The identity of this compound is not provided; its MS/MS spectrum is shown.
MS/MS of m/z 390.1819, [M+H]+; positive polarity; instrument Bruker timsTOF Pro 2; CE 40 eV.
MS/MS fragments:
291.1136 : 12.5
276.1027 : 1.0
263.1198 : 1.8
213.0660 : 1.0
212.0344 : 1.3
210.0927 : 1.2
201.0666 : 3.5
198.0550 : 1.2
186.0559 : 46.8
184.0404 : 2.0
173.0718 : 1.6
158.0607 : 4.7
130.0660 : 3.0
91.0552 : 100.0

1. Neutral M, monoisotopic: 389.1739
2. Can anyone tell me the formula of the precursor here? C23H24N3O3+
3. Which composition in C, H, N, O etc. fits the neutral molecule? C23H23N3O3
4. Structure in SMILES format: O=C1c2ccccc2N2C(=O)CCC2(C(=O)NCC2CC2)N1Cc1ccccc1
